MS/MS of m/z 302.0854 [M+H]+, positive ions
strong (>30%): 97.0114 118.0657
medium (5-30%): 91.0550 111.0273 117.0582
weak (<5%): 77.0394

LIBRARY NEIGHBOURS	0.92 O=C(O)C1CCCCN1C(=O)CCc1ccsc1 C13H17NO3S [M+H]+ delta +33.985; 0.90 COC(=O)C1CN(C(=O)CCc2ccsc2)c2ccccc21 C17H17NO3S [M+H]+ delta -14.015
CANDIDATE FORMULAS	C16H15NO3S (+2.9 ppm), C13H14ClF2N3O (-4.1 ppm), C11H22Cl2NO2P (+5.3 ppm), C10H18Cl2FN3O2 (+7.0 ppm), C11H13F2N5OS (-9.2 ppm); 44 CHNOPSFCl formulas within 10 ppm
FORMULA	C16H15NO3S
FRAGMENTS	118.0657 C8H8N+; 117.0582 C8H7N+; 111.0273 C6H7S+; 97.0114 C5H5S+; 91.0550 C7H7+; 77.0394 C6H5+
RDBE	10
SMILES	O=C(O)C1CN(C(=O)CCc2ccsc2)c2ccccc21
INSTRUMENT	Bruker timsTOF Pro 2
COLLISION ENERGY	60 eV
CCS	166.5
